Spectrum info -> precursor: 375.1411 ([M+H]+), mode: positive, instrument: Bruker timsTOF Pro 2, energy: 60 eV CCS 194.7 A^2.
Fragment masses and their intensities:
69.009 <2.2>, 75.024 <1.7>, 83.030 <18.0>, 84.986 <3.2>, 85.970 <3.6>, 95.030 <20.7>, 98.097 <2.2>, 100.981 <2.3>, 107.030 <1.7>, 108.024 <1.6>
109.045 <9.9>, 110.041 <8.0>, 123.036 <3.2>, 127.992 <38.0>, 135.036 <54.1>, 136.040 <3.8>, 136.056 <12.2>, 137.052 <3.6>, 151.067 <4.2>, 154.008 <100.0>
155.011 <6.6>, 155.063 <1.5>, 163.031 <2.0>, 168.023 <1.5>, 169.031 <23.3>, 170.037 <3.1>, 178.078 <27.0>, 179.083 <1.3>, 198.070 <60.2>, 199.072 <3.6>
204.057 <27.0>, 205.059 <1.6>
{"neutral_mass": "374.1325", "diagnostic_ions": "109.045 = fluorobenzyl", "formula": "C17H19FN6OS", "groups": "amide; benzene ring; aryl fluoride", "name": "1-(4-fluorophenyl)-5-methyl-N-[5-(pentan-3-yl)-1,3,4-thiadiazol-2-yl]-1H-1,2,4-triazole-3-carboxamide", "smiles": "CCC(CC)c1nnc(NC(=O)c2nc(C)n(-c3ccc(F)cc3)n2)s1"}
